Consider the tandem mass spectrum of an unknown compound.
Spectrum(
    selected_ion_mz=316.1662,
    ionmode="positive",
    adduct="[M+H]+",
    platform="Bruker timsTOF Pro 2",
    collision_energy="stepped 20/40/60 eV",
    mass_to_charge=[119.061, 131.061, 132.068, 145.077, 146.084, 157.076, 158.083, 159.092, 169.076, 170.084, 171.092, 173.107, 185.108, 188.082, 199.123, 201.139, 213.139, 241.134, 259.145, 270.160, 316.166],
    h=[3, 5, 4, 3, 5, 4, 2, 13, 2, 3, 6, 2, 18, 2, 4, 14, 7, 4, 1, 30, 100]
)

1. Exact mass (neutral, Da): 315.1583
2. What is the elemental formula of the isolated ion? C17H22N3O3+
3. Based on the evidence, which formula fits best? C17H21N3O3
4. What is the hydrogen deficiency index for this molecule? 9
5. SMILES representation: O=C(O)CNC(=O)Cn1c(C2CCCCC2)nc2ccccc21
6. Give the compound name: 2-[2-(2-cyclohexyl-1H-1,3-benzodiazol-1-yl)acetamido]acetic acid
